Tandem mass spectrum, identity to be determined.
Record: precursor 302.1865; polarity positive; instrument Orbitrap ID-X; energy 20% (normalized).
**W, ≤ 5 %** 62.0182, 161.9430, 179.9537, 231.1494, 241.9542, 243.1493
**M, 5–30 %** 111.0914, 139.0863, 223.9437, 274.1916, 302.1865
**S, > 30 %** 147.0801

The [M+H]+ assignment implies a neutral mass of 302.1865 - 1.0073 = 301.1792 Da.
Formula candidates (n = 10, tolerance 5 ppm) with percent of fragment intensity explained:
C8H25FN7O2P +0.3 ppm, 71%
C17H23N3O2 +0.7 ppm, 88%
C10H23N9S -1.6 ppm, 8%
C14H24FN3O3 -3.1 ppm, 16%
C12H24ClN7 +3.5 ppm, 9%
Formula C17H23N3O2 matches the most product ion signal (+0.7 ppm, 8 rings plus double bonds).
Diagnostic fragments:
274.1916 C16H24N3O+, loss of carbon monoxide (CO)
243.1493 C15H19N2O+, loss of C2H5NO
147.0801 C10H11O+, loss of C7H13N3O
139.0863 C7H11N2O+, loss of C10H13NO
111.0914 C6H11N2+, loss of C11H13NO2
Fragments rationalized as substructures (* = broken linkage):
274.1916 *CN(CCN*)C1CN(C(=O)c2ccc(CCC)cc2)C1
147.0801 *C(=O)c1ccc(CCC)cc1
139.0863 *CC(C*)N1CCNC(=O)C1
The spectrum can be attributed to 4-[1-(4-Propylbenzoyl)azetidin-3-yl]piperazin-2-one, C17H23N3O2, CCCc1ccc(C(=O)N2CC(N3CCNC(=O)C3)C2)cc1.
